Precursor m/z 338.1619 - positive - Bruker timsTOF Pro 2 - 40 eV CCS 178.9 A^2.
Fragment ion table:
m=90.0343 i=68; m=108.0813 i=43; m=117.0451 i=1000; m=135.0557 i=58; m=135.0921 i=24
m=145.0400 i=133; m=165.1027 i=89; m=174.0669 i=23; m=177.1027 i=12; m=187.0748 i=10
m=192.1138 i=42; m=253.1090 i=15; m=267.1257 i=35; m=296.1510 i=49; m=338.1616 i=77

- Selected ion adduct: [M+H]+
- Empirical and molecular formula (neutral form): C18H19N5O2
- Structure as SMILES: Cc1nnc(C23CCCC2CN(C(=O)c2ccc(C#N)c(C)n2)C3)o1
